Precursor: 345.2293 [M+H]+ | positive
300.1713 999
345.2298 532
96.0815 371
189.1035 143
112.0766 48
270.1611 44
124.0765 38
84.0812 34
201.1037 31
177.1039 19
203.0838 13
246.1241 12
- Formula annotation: C19H28N4O2
- Which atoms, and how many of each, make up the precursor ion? C19H29N4O2+
- Identify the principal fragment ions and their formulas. 300.1713 C17H22N3O2+; 270.1611 C16H20N3O+; 201.1037 C12H13N2O+; 189.1035 C11H13N2O+; 124.0765 C7H10NO+; 112.0766 C6H10NO+; 96.0815 C6H10N+; 84.0812 C5H10N+
- In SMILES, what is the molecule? CN(C)C1CCCN(CC(=O)Nc2cccc(N3CCCC3=O)c2)C1
- MS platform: Bruker timsTOF Pro 2
- CE: 20/40/60 eV combined
- CCS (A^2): 182.9
